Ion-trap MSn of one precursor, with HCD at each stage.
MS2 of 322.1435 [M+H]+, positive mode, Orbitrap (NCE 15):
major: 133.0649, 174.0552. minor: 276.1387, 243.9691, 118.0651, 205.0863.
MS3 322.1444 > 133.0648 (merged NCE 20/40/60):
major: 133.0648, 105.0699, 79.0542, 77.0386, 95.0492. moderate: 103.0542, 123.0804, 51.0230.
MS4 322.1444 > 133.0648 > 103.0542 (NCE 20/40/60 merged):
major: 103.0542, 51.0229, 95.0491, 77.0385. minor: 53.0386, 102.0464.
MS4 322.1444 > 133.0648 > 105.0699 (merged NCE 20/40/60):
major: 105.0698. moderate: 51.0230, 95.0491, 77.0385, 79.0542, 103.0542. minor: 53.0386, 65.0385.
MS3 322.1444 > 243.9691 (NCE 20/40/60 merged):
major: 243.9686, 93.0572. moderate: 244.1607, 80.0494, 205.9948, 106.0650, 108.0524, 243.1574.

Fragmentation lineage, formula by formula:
C20H20NO3+ -(C11H11NO2)-> C9H9O+ -(CH2O)-> C8H7+
C20H20NO3+ -(C11H11NO2)-> C9H9O+ -(CO)-> C8H9+
Formula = C20H19NO3
Name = Auxinole
Smiles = Cc1ccc(C(=O)CC(C(=O)O)c2c[nH]c3ccccc23)c(C)c1
